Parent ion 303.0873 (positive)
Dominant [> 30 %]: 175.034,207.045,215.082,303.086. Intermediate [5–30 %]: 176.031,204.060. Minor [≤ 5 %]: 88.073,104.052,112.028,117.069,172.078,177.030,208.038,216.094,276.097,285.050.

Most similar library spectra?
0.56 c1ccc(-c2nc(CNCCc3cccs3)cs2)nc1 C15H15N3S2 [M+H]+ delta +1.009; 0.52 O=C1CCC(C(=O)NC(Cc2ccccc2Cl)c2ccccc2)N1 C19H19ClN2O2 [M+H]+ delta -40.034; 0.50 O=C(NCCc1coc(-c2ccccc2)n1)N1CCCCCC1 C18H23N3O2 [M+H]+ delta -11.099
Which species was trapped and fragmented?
[M+Na]+
How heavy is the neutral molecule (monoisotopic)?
280.0979
What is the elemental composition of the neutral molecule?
C14H17ClN2O2
Label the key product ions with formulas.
215.082 C12H11N2O2+
To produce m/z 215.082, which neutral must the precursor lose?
C2H6ClNa
Q: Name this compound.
4-(2-chloro-4,5-dimethylbenzoyl)-6-methylpiperazin-2-one
Top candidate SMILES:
Cc1cc(Cl)c(C(=O)N2CC(=O)NC(C)C2)cc1C
Instrument:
Bruker timsTOF Pro 2
CE:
20 eV
CCS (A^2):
170.0
